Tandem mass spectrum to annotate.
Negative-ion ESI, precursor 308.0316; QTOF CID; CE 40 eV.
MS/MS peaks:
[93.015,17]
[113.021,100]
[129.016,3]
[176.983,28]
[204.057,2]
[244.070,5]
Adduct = [M-H]-
Formula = C13H9F2N3O2S
Smiles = O=S(=O)(Nc1cccc2[nH]cnc12)c1cc(F)cc(F)c1
